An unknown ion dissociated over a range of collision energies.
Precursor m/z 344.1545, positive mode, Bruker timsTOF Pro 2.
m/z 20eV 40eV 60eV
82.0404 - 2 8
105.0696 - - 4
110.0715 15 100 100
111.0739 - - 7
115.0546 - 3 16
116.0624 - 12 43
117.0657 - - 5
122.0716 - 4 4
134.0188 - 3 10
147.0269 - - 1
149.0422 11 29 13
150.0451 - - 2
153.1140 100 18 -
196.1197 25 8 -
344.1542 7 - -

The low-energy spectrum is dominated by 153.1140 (C7H13N4+), the high-energy spectrum by 110.0715 (C5H8N3+).
adduct: [M+H]+
fragments: 196.1197 C8H14N5O+, 153.1140 C7H13N4+, 149.0422 C9H9S+, 116.0624 C9H8+, 115.0546 C9H7+, 110.0715 C5H8N3+
formula: C17H21N5OS
smiles: CN(Cc1nnc2n1CCC2)C(=O)NC1CCSc2ccccc21
